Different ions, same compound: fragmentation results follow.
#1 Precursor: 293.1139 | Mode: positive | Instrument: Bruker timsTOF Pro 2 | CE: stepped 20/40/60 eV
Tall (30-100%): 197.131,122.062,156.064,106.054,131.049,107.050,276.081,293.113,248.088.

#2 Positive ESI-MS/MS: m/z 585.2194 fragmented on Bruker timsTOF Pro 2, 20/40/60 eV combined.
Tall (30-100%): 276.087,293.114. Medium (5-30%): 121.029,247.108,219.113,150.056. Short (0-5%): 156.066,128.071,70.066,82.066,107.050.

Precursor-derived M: 292.1066 from 293.1139 as [M+H]+; 292.1061 from 585.2194 as [2M+H]+.
- Empirical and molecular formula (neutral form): C14H16N2O5
- Which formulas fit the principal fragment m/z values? from the [2M+H]+ precursor, 293.114 C14H17N2O5+, 276.087 C14H14NO5+, 247.108 C13H15N2O3+, 219.113 C12H15N2O2+, 121.029 C7H5O2+
- Give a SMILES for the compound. OC(=O)C1CCCN1C(=O)COc1ccc(C(N)=O)cc1
